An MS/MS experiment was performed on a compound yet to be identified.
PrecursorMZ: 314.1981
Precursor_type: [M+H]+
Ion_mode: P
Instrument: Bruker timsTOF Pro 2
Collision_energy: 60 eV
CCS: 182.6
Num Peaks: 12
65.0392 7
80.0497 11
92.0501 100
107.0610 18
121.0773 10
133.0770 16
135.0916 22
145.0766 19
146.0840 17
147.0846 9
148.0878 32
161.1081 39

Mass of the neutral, [M+H]+ basis: 314.1981 - 1.0073 = 313.1908 Da
Considering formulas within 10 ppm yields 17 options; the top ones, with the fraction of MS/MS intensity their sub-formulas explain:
C17H23N5O +1.8 ppm, 97%
C14H24FN5O2 -1.9 ppm, 91%
C15H28N3O2P -3.5 ppm, 91%
C16H28ClN3O -4.0 ppm, 56%
C14H27N5OS -9.0 ppm, 94%
Consensus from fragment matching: C17H23N5O (+1.8 ppm error, RDBE 9).
Identify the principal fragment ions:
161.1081 C10H13N2+, loss of C7H11N3O
148.0878 C8H10N3+, loss of C9H14N2O
145.0766 C9H9N2+, loss of C8H15N3O
135.0916 C8H11N2+, loss of C9H13N3O
92.0501 C6H6N+, loss of C11H18N4O
Structural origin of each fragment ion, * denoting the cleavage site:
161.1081 *CCN(CC*)c1cc(C)ccn1
92.0501 *c1cc(C)ccn1
Our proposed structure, COCc1nc(C)cc(N2CCN(c3cc(C)ccn3)CC2)n1, matches the formula C17H23N5O.
